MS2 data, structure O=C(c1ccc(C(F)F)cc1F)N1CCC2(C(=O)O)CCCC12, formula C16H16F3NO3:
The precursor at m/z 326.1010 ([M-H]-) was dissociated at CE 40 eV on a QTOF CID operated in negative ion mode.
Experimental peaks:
[
m=145.027 i=100
m=125.021 i=60
m=105.016 i=8
m=85.009 i=2
]
CCS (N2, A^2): 175.2
